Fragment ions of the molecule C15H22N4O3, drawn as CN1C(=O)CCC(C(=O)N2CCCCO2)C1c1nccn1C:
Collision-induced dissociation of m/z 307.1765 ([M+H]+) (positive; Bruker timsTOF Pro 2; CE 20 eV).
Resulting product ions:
m/z  rel. int.
189.0668  4
192.1137  5
220.1085  100
225.1239  7
276.1349  10
307.1768  58
Ion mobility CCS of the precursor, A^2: 169.1
